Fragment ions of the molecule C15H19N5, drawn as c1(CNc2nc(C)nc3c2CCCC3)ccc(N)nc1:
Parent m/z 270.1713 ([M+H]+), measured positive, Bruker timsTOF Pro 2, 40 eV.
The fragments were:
abundant, > 30 %: [107.061 [C6H7N2+],164.119 [C9H14N3+]]
less abundant, 5–30 %: [80.050 [C5H6N+],136.087 [C7H10N3+]]
low abundance, ≤ 5 %: [92.037 [C5H4N2+],123.092]
